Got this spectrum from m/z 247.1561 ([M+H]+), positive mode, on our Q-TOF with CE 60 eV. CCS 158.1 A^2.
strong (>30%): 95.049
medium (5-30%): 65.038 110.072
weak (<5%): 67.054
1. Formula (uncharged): C13H18N4O
2. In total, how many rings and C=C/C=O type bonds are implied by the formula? 7
3. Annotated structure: Cc1nc2n(n1)CC(NCc1ccc(C)o1)CC2
4. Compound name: 2-methyl-N-[(5-methylfuran-2-yl)methyl]-5H,6H,7H,8H-[1,2,4]triazolo[1,5-a]pyridin-6-amine
